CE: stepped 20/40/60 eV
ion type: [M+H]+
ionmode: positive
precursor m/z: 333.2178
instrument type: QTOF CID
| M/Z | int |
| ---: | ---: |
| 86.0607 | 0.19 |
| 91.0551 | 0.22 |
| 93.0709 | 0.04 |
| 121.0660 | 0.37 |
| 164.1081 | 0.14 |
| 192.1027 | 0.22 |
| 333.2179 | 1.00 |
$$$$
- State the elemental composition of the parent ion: C19H29N2O3+
- Formula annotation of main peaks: 192.1027 C11H14NO2+; 164.1081 C10H14NO+; 121.0660 C8H9O+; 93.0709 C7H9+; 91.0551 C7H7+; 86.0607 C4H8NO+
- Fragment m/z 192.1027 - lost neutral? C8H15NO
- Give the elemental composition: C19H28N2O3
- Total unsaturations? 7
- SMILES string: C1CCC12CN(Cc1ccccc1OCC(=O)N(C)C)CC(C)O2
